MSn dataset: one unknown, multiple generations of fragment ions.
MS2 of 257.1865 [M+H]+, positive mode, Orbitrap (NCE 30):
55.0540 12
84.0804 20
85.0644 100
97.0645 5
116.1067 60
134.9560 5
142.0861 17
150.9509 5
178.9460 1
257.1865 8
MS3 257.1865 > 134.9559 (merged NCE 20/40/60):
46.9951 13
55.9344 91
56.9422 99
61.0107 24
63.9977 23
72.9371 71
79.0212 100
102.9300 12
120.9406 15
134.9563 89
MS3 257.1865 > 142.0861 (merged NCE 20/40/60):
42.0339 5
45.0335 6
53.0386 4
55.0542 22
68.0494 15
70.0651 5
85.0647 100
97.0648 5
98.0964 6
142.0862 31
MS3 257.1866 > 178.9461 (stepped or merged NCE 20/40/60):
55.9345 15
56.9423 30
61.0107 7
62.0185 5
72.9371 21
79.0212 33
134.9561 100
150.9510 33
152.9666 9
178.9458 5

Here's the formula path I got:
C13H25N2O3+ -(C6H13NO)-> C7H12NO2+
Question: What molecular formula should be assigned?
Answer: C13H24N2O3
Question: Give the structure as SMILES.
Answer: COC1CC(N(C)C(=O)NCC2CCCOC2)C1
